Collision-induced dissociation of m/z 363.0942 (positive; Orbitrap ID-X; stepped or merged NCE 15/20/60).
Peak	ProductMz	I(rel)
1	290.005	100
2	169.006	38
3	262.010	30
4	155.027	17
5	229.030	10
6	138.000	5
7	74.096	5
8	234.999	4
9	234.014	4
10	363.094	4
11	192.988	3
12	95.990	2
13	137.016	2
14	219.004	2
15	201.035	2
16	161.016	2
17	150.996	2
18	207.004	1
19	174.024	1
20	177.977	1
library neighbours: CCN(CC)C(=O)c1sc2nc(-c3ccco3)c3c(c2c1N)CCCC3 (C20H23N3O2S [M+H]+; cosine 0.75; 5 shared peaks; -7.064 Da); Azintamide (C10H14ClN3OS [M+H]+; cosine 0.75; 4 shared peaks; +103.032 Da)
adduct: [M+H]+
candidate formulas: C16H18N4O2S2 (-0.5 ppm), C12H21ClF2N2O4S (-2.6 ppm), C11H22O11S (-3.8 ppm); 66 CHNOPSFCl formulas within 5 ppm
formula: C16H18N4O2S2
smiles: CCN(CC)C(=O)Cn1nc(-c2cccs2)c2sc(C)nc2c1=O
